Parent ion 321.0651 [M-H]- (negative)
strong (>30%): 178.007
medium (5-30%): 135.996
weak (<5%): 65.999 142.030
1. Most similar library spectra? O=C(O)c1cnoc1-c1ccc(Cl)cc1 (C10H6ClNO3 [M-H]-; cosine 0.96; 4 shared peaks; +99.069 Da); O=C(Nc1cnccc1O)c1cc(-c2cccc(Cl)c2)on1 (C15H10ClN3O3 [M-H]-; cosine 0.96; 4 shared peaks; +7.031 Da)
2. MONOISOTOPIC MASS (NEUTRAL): 322.0720
3. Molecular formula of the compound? C15H15ClN2O4
4. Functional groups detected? carboxylic acid, amide, benzene ring, aryl chloride
5. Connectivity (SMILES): CC(C)C(NC(=O)c1cc(-c2cccc(Cl)c2)on1)C(=O)O
6. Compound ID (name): (2S)-2-{[5-(3-chlorophenyl)-1,2-oxazol-3-yl]formamido}-3-methylbutanoic acid
7. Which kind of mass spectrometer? Bruker timsTOF Pro 2
8. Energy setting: stepped 20/40/60 eV
9. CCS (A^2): 184.4
